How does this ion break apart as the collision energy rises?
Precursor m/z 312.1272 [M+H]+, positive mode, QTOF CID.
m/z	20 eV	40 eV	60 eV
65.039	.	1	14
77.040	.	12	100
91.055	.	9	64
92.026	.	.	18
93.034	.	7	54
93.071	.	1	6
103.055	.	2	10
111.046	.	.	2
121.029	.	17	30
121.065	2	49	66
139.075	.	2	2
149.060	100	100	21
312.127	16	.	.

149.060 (C9H9O2+) is most intense at low collision energy but is overtaken by 77.040 (C6H5+) at high collision energy.
FRAGMENTS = 149.060 C9H9O2+, 121.065 C8H9O+, 121.029 C7H5O2+, 93.034 C6H5O+, 92.026 C6H4O+, 91.055 C7H7+, 77.040 C6H5+, 65.039 C5H5+
FORMULA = C15H21NO4S
SMILES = c1c(OCC)cccc1C(=O)N1CCCC(S(C)(=O)=O)C1
